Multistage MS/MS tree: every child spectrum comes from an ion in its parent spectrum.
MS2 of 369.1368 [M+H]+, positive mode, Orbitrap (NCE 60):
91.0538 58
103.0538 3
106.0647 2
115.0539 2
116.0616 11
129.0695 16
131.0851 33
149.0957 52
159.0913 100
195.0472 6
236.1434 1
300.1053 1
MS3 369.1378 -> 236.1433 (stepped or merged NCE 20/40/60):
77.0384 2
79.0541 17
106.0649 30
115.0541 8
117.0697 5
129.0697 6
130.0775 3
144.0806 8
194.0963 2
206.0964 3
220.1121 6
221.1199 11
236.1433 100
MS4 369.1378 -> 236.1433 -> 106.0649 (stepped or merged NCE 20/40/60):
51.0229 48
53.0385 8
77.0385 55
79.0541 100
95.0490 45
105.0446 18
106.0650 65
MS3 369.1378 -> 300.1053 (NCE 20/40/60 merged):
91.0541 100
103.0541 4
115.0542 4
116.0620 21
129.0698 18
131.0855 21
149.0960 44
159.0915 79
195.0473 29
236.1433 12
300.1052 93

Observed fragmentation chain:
C19H21N4O2S+ -(C2H3N3)-> C17H18NO2S+
{"formula": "C19H20N4O2S", "smiles": "N(c1ccc(Cn2cncn2)cc1)S(=O)(=O)c1ccc2c(c1)CCCC2", "name": "N-{4-[(1H-1,2,4-TRIAZOL-1-YL)METHYL]PHENYL}-5,6,7,8-TETRAHYDRONAPHTHALENE-2-SULFONAMIDE"}
